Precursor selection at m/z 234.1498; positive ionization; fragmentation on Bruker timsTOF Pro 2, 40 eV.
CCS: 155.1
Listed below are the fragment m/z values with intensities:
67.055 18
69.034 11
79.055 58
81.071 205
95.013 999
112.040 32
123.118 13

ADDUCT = [M+H-H2O]+
FORMULA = C14H21NO3
SMILES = C1CCCCC1C(C)(O)CNC(=O)c1ccoc1
NAME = N-(2-cyclohexyl-2-hydroxypropyl)furan-3-carboxamide
